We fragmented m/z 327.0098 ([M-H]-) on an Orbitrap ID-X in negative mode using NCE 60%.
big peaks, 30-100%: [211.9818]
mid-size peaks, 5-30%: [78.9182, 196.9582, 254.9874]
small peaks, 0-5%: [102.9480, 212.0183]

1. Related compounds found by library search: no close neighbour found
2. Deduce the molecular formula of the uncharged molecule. C11H13BrN4O3
3. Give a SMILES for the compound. O=C(O)CCn1ncn2nc(C(C)C)c(Br)c2c1=O
